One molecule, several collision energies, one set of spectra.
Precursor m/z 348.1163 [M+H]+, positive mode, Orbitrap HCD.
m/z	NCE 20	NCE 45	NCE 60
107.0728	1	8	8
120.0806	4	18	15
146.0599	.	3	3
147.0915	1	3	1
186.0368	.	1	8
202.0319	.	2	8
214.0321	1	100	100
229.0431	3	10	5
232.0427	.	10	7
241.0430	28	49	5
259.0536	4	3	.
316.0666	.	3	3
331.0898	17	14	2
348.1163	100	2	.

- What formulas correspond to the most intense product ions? 331.0898 C20H15N2OS+, 241.0430 C13H9N2OS+, 229.0431 C12H9N2OS+, 120.0806 C8H10N+
- Elemental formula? C20H17N3OS
- Which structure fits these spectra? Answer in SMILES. [nH]1c(CNc2cccc(C)c2)nc2scc(-c3ccccc3)c2c1=O
